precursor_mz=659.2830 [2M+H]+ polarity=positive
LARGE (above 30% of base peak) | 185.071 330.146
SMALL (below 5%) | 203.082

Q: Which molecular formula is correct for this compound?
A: C17H19N3O4
Q: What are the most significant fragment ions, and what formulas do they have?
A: 330.146 C17H20N3O4+, 185.071 C11H9N2O+
Q: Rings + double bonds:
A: 10
Q: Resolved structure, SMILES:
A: Cc1cnn(-c2ccc(C(=O)N3CCOCC3CC(=O)O)cc2)c1
Q: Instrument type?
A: Bruker timsTOF Pro 2
Q: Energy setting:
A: 20/40/60 eV combined
Q: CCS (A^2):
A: 250.4
